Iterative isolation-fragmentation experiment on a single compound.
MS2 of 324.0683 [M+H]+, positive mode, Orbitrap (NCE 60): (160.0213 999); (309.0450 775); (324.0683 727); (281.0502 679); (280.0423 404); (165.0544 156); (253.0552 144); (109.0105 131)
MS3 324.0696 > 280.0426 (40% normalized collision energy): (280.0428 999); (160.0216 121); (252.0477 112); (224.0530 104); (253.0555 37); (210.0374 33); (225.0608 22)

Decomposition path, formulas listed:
C18H14NO3S+ -(C2H4O)-> C16H10NO2S+
Q: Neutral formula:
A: C18H13NO3S
Q: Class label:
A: 1-benzopyrans
Q: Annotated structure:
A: CCc1cc2c(=O)c(-c3nc4ccccc4s3)coc2cc1O
